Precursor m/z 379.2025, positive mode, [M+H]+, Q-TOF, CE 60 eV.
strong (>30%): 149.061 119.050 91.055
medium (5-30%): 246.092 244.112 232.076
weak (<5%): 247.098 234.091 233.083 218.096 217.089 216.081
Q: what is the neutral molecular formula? C23H26N2O3. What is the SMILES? C1C(CCN2CCCC2=O)c2ccccc2N1C(=O)c1ccccc1COC. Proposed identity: 1-(2-{1-[2-(methoxymethyl)benzoyl]-2,3-dihydro-1H-indol-3-yl}ethyl)pyrrolidin-2-one.
